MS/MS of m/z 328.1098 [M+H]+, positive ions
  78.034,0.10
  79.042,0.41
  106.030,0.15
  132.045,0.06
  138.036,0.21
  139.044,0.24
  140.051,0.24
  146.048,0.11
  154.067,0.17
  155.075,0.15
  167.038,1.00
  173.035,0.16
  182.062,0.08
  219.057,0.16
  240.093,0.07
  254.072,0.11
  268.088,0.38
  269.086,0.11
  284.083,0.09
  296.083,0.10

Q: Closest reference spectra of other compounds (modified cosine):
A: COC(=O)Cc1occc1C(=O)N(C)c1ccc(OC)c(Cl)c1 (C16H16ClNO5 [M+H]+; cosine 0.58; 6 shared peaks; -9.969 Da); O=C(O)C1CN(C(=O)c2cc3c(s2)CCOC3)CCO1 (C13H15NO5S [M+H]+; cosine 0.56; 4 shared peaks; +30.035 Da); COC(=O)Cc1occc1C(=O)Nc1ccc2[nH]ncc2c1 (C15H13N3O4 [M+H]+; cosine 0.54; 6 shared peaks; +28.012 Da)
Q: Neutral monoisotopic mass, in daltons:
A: 327.1019
Q: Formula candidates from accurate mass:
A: C11H22ClN3O4S (+1.7 ppm), C17H14FN3O3 (+1.8 ppm), C14H21ClF3NS (-3.1 ppm), C10H11F2N9O2 (+6.6 ppm), C17H17ClF3N (+7.2 ppm); 58 CHNOPSFCl formulas within 10 ppm
Q: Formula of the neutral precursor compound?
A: C17H14FN3O3
Q: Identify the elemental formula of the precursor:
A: C17H15FN3O3+
Q: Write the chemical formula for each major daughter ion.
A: 268.088 C15H11FN3O+, 167.038 C8H6FNO2+, 140.051 C7H7FNO+, 139.044 C7H6FNO+, 79.042 C5H5N+
Q: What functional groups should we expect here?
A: amide; methoxy; benzene ring; pyridine; aryl fluoride
Q: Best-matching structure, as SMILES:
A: COc1cc(F)ccc1N(C)C(=O)c1cc(-c2cccnc2)on1
Q: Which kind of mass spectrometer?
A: Bruker timsTOF Pro 2
Q: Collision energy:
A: 40 eV
Q: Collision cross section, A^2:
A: 185.3
